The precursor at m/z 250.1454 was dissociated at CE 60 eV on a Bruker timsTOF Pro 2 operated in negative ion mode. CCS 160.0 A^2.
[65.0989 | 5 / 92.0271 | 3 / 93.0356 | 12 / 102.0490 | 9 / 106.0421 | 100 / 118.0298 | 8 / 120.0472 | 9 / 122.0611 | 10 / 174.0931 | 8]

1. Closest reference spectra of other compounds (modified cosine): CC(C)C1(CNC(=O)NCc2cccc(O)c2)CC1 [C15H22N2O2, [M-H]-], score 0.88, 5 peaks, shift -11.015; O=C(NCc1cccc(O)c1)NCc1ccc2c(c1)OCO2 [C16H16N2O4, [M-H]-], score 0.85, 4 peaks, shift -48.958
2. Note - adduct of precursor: [M-H]-
3. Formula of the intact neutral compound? C14H21NO3
4. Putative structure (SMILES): OCCC1(NCc2cccc(O)c2)CCOCC1
